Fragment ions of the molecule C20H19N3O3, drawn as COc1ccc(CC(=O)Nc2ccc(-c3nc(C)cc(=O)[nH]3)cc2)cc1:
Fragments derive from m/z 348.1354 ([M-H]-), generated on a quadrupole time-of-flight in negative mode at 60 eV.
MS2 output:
>30%: 199.075; 117.045
5-30%: 172.064 [C10H8N2O-]
<5%: 198.068 [C11H8N3O-]; 171.080
